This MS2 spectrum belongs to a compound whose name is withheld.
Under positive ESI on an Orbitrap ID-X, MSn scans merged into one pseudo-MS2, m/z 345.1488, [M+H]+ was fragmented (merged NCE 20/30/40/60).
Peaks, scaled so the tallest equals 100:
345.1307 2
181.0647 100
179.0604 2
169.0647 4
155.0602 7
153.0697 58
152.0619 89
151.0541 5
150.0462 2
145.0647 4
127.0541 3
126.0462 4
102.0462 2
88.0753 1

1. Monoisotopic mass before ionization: 344.1412
2. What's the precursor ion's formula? C23H21O3+
3. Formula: C23H20O3
4. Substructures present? ester; ketone; benzene ring
5. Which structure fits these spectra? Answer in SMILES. CCc1ccc(C(=O)COC(=O)c2ccccc2-c2ccccc2)cc1
